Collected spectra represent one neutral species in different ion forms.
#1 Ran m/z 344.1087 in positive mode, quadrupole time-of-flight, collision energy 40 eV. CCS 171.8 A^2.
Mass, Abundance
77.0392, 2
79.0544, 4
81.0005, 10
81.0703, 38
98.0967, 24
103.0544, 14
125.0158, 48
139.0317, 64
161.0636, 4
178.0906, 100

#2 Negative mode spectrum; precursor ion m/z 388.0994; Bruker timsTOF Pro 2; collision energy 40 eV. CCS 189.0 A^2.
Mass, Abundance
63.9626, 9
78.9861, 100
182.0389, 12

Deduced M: 343.1014 from 344.1087 as [M+H]+, 343.1012 from 388.0994 as [M+HCOO]-.
{"formula": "C16H22ClNO3S", "fragments": "from the [M+H]+ precursor, 178.0906 C7H16NO2S+; 139.0317 C8H8Cl+; 125.0158 C7H6Cl+; 98.0967 C6H12N+; 81.0703 C6H9+", "smiles": "CS(=O)(=O)C1CCCCC1NC(=O)CCc1ccc(Cl)cc1", "name": "3-(4-chlorophenyl)-N-[(1R,2R)-2-methanesulfonylcyclohexyl]propanamide"}
